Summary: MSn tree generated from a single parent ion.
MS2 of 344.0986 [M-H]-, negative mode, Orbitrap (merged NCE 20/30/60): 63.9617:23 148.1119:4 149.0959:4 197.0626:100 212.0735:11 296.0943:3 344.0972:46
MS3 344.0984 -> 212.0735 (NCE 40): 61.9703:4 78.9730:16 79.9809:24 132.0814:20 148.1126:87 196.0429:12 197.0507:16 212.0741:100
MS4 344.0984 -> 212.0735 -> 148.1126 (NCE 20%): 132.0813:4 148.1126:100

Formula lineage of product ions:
C15H22NO4S2- -(C5H8O2S)-> C10H14NO2S-
Empirical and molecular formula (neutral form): C15H23NO4S2. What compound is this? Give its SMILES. CSCCC(NS(=O)(=O)c1ccc(C(C)(C)C)cc1)C(=O)O. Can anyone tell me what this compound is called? ((4-(tert-butyl)phenyl)sulfonyl)methionine.
